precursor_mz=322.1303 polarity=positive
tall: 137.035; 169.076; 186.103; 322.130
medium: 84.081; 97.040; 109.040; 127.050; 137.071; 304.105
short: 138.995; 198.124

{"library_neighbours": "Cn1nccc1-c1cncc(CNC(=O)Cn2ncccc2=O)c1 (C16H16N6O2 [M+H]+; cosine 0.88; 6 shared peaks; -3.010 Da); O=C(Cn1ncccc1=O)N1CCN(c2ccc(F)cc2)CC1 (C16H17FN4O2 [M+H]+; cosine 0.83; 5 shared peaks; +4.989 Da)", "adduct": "[M+H]+", "formula": "C17H15N5O2", "fragments": "186.103 C11H12N3+; 169.076 C11H9N2+; 137.071 C7H9N2O+; 137.035 C6H5N2O2+; 109.040 C5H5N2O+; 97.040 C4H5N2O+", "smiles": "O=C(Cn1ncccc1=O)NCc1cccnc1-c1cccnc1", "instrument": "Orbitrap ID-X", "collision_energy": "30% (normalized)"}
